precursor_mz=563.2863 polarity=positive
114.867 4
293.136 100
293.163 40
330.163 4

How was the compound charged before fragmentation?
[2M+Na]+
Formula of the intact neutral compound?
C15H18N4O
Instrument:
Bruker timsTOF Pro 2
CE:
60 eV
CCS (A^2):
223.9
